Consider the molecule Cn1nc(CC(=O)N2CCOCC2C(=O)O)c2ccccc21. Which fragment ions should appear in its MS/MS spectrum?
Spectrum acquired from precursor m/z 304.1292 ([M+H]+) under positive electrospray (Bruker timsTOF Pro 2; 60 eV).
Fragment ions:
strong (>30%): 91.055 118.066 145.077
medium (5-30%): 86.061 117.058
weak (<5%): 102.047 116.051
